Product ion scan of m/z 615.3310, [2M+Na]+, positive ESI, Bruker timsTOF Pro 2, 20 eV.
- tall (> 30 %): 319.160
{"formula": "C16H22F2N2O"}
